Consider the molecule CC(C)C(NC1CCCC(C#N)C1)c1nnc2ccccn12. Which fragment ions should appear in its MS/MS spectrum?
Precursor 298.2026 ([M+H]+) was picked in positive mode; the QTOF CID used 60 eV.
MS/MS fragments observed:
strong (>30%): 93.0451 120.0561
medium (5-30%): 81.0704
weak (<5%): 66.0346 72.0813 79.0549
CCS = 169.6
